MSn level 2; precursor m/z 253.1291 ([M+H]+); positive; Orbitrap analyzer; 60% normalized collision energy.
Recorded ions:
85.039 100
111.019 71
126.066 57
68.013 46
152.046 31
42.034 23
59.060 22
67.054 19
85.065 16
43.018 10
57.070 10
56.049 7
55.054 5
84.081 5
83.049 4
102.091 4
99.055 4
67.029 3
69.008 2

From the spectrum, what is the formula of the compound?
C11H16N4O3
Compound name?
1-(6-methoxypyrimidin-4-yl)-3-[(oxolan-2-yl)methyl]urea
SMILES:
c1(OC)cc(NC(=O)NCC2CCCO2)ncn1
